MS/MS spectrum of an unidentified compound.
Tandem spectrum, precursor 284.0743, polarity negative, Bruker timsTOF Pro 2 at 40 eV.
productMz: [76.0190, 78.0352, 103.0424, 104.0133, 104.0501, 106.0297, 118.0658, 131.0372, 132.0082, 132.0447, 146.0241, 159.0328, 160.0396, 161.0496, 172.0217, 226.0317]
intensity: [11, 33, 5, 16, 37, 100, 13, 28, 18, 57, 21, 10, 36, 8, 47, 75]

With [M-H]- as the ion type, we get M = 284.0743 + 1.0073 = 285.0816.
Of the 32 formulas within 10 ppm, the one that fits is C13H13F2NO4 (+1.1 ppm, RDBE 7).
Proposed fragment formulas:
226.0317 C10H6F2NO3-, loss of C3H6O
172.0217 C7H4F2NO2-, loss of C6H8O2
160.0396 C9H6NO2-, loss of C4H6F2O2
132.0447 C8H6NO-, loss of C5H6F2O3
106.0297 C6H4NO-, loss of C7H8F2O3
Substructures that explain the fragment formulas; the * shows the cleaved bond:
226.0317 *C(C)C(=O)Nc1ccc2c(c1)OC(F)(F)O2
172.0217 *Nc1ccc2c(c1)OC(F)(F)O2
Solution: N-(2,2-difluoro-1,3-dioxaindan-5-yl)-2-(prop-2-en-1-yloxy)propanamide (C13H13F2NO4), SMILES C=CCOC(C)C(=O)Nc1ccc2c(c1)OC(F)(F)O2.
